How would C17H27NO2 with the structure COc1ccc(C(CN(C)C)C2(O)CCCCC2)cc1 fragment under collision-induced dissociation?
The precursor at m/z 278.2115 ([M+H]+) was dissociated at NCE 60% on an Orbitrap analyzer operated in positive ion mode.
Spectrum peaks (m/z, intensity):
m/z (Th)  Intensity
58.065    999
91.054    49
121.065   186
147.081   58
